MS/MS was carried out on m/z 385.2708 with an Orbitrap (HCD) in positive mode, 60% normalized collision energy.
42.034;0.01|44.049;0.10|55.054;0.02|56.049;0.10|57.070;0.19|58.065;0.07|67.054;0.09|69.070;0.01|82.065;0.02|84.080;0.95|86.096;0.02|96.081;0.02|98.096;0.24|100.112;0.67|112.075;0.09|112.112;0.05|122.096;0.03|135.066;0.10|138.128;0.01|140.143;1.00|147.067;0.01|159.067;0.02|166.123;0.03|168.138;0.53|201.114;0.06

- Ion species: [M+H]+
- Which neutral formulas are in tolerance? C21H32N6O (-0.6 ppm), C23H35F3O (-1.2 ppm), C20H36N2O5 (+2.9 ppm); 14 CHNOPSFCl formulas within 5 ppm
- Formula: C21H32N6O
- What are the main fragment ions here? 168.138 C10H18NO+; 140.143 C9H18N+; 100.112 C6H14N+; 98.096 C6H12N+; 84.080 C5H10N+
- What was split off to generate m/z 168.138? C11H15N5
- Which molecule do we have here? N-[2-cyclopropyl-2-({pyrrolo[2,1-f][1,2,4]triazin-4-yl}amino)ethyl]-1-(2-methylpropyl)piperidine-3-carboxamide
- Putative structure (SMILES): CC(C)CN1CCCC(C(=O)NCC(Nc2ncnn3cccc23)C2CC2)C1
